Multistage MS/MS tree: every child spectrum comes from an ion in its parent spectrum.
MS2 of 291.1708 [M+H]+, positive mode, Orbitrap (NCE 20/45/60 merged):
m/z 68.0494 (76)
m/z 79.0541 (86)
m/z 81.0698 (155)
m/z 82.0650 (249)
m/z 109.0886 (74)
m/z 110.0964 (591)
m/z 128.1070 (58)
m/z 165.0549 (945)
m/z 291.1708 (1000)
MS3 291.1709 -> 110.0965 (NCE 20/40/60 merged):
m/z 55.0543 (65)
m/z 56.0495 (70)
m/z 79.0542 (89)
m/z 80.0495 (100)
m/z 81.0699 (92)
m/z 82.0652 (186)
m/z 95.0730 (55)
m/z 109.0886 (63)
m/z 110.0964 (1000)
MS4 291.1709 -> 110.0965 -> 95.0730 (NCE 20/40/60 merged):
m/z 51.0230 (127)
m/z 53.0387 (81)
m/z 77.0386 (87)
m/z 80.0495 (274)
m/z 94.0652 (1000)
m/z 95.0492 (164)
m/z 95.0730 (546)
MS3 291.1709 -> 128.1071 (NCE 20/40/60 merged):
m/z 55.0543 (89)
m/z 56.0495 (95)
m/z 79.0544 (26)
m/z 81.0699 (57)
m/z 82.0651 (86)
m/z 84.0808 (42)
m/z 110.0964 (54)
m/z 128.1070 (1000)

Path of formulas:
C16H23N2O3+ -(C9H11NO3)-> C7H12N+ -(CH3)-> C6H9N+
{"formula": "C16H22N2O3", "smiles": "C1CC2CCN1CC2NC(=O)c1cc(OC)ccc1OC"}
